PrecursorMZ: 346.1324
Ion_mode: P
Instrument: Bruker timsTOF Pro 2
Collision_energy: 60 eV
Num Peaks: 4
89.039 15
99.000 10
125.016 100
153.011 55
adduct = [M+H]+
neutral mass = 345.1244
formula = C18H20ClN3O2
smiles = Cc1cccc(Cl)c1C(=O)NCc1cccc(N2CCOCC2)n1
